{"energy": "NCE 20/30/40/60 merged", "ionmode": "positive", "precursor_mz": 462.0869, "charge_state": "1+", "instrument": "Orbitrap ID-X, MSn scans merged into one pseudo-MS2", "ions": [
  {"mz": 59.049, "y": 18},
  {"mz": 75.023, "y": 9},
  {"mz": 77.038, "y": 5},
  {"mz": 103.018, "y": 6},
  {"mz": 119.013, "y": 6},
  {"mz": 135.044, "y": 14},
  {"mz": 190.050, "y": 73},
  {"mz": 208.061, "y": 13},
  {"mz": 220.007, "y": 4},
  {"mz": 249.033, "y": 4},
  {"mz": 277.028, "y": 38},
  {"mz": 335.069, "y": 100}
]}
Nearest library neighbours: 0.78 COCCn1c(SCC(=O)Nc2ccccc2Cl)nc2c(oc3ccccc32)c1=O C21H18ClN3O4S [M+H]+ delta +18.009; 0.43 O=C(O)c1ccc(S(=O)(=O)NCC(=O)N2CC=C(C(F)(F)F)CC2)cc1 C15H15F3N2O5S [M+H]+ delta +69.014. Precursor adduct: [M+H]+. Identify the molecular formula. C21H20ClN3O5S. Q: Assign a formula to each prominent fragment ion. 335.069 C15H15N2O5S+; 277.028 C12H9N2O4S+; 103.018 C7H3O+; 75.023 C6H3+; 59.049 C3H7O+. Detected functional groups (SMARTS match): ester; amide; methoxy; thioether; benzene ring; pyrimidine; aryl chloride. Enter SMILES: COCCn1c(SCC(=O)Nc2ccccc2Cl)nc2cc(C(=O)OC)ccc2c1=O.
